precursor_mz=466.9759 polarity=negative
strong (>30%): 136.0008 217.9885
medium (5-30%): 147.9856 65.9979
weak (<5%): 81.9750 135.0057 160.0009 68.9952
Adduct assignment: [M-H]-
State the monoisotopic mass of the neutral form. 467.9828
Possible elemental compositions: C16H12ClF3N2O5S2 (+0.7 ppm), C19H6ClFN6O4S (-2.6 ppm), C22H7F2O8P (-3.2 ppm), C23H7ClF2O7 (-3.5 ppm); 218 CHNOPSFCl formulas within 5 ppm
Based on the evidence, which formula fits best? C16H12ClF3N2O5S2
Identify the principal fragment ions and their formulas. 65.9979 C3NO-
How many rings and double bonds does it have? 10
Name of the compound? N-(2-chloro-4,6-dimethoxyphenyl)-4-[5-(trifluoromethyl)-1,2-oxazol-3-yl]thiophene-2-sulfonamide
SMILES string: COc1cc(Cl)c(NS(=O)(=O)c2cc(-c3cc(C(F)(F)F)on3)cs2)c(OC)c1
Which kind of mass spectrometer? Orbitrap ID-X
Collision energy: 60% (normalized)
